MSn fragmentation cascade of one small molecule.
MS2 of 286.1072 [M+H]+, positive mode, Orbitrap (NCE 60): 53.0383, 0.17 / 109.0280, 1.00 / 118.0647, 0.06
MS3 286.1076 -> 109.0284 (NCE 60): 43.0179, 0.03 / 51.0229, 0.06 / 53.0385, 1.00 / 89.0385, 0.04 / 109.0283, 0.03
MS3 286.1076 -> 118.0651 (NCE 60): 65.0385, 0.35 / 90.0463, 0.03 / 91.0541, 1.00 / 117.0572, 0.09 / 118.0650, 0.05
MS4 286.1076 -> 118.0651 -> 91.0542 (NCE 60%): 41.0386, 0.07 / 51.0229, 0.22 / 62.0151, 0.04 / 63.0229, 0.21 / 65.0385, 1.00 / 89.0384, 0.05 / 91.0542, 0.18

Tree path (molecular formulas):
C16H16NO4+ -(C10H11NO2)-> C6H5O2+
C16H16NO4+ -(C8H8O4)-> C8H8N+ -(CHN)-> C7H7+
Best-fit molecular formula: C16H15NO4. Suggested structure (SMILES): Cc1ccc(C(=O)N2CC(CC(=O)O)c3ccccc32)o1.
